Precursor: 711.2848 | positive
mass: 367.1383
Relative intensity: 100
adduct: [2M+Na]+
formula: C17H20N4O4
instrument: Bruker timsTOF Pro 2
collision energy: stepped 20/40/60 eV
ccs: 260.1
